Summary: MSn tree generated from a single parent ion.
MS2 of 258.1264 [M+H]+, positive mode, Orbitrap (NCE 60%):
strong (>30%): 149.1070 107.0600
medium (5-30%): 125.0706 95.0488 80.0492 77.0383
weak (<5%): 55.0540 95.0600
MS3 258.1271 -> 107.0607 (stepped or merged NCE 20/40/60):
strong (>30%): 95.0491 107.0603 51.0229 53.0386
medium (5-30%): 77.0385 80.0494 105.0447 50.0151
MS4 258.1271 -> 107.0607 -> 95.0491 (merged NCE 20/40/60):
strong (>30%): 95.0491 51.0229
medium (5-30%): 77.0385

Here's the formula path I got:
C11H20N3O2S+ -(C5H13NO2S)-> C6H7N2+
1. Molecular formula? C11H19N3O2S
2. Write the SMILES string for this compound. C1CCCn2nc(C(C)NS(=O)(=O)CC)cc21
